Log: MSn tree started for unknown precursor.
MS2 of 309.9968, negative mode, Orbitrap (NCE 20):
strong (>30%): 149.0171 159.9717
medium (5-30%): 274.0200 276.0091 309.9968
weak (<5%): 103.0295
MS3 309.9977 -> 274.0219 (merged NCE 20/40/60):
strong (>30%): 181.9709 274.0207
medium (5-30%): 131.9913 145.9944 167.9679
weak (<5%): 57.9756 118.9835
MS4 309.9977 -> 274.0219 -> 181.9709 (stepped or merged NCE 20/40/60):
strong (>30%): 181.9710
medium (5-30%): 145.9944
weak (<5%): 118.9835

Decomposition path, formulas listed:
C13H10Cl2N3S- -(ClH)-> C13H9ClN3S- -(C6H6N)-> C7H3ClN2S-
Which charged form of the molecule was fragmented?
[M-H]-
Which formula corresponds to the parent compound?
C13H11Cl2N3S
What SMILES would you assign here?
S=C(NCc1ccncc1)Nc1ccc(Cl)cc1Cl
